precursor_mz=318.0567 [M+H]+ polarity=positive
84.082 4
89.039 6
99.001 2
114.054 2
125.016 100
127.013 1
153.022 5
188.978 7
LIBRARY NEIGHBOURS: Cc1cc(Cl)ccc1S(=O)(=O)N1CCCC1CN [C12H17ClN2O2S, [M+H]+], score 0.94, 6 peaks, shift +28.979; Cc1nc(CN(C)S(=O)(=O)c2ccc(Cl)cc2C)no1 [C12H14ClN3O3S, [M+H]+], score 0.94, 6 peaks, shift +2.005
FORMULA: C13H16ClNO4S
FRAGMENTS: 188.978 C7H6ClO2S+; 125.016 C7H6Cl+; 89.039 C7H5+; 84.082 C5H10N+
SMILES: Cc1cc(Cl)ccc1S(=O)(=O)N(CC(=O)O)CC1CC1
NAME: 2-[N-(cyclopropylmethyl)-4-chloro-2-methylbenzenesulfonamido]acetic acid
INSTRUMENT: Bruker timsTOF Pro 2
COLLISION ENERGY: 40 eV
CCS: 165.1
